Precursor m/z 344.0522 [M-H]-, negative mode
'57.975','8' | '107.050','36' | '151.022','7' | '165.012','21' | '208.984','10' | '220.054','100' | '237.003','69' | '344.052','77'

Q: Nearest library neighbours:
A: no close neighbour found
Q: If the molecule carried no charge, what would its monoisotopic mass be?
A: 345.0606
Q: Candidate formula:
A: C16H15N3O2S2
Q: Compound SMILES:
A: Cc1ccc(OCc2nnc(NC(=O)Cc3cccs3)s2)cc1
Q: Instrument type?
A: Orbitrap ID-X
Q: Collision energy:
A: 20% (normalized)
